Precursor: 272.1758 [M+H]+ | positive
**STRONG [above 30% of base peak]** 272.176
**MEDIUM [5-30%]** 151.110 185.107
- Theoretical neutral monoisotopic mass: 271.1685
- What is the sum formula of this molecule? C16H21N3O
- Compute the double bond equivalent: 8
- Predicted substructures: amide; benzene ring; pyrazole
- SMILES: Cc1nn(-c2ccccc2)c(C)c1CC(=O)NC(C)C
- MS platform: Orbitrap ID-X
- Collision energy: NCE 20
